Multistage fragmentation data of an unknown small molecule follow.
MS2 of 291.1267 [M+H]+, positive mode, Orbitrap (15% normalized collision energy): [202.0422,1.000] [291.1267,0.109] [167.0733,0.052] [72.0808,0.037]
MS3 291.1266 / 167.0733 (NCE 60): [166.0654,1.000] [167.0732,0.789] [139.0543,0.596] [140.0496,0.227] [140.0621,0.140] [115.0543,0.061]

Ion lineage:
C16H20ClN2O+, minus C4H11ClNO gives C12H9N+
- Write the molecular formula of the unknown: C16H19ClN2O
- Predicted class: Benzenoids > Benzene and substituted derivatives > Benzylethers
- Structure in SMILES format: CN(C)CCOC(c1ccc(Cl)cc1)c1ccccn1
- Name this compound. carbinoxamine
